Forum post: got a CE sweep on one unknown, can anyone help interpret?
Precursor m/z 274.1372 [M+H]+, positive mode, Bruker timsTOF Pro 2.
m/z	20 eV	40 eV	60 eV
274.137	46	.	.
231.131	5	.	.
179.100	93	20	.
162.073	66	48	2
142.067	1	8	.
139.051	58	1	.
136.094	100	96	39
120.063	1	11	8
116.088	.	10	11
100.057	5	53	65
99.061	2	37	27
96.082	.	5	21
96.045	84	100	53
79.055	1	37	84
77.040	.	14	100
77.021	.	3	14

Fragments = 179.100 C7H13F2N2O+, 162.073 C7H10F2NO+, 139.051 C6H7N2O2+, 136.094 C6H12F2N+, 120.063 C5H8F2N+, 116.088 C6H11FN+, 100.057 C5H7FN+, 99.061 C6H8F+
Formula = C12H17F2N3O2
Smiles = Cc1ocnc1CNC(=O)N1CCC(C(F)F)CC1
